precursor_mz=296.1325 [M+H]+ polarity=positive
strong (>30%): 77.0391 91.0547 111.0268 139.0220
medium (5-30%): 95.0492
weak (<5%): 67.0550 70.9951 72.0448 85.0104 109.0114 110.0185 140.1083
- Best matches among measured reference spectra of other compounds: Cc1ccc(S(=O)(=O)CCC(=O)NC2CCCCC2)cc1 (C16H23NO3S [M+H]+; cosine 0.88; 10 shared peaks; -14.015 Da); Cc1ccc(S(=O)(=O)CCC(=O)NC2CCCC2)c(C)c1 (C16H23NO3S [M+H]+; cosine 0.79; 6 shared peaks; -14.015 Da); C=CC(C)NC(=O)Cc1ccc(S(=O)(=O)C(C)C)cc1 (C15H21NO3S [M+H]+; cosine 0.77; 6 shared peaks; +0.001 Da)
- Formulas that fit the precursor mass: C10H16F3N5O2 (-1.3 ppm), C15H21NO3S (+3.4 ppm), C11H21NO8 (-5.1 ppm), C12H17N5O4 (-9.6 ppm); 21 CHNOPSFCl formulas within 10 ppm
- Deduce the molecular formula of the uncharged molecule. C15H21NO3S
- Substructure-indicative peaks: 77.0391 = phenyl
- Tentative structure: Cc1cccc(S(=O)(=O)CCC(=O)NC2CCCC2)c1
- Instrument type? Bruker timsTOF Pro 2
- Which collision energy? 60 eV
- CCS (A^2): 173.6
